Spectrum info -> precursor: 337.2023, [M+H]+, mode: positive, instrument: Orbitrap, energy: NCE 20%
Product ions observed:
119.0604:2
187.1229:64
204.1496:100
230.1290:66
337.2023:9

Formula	C20H24N4O
Groups	urea, benzene ring, imidazole
Smiles	CCC(C)C(NC(=O)NCc1ccccc1)c1nc2ccccc2[nH]1
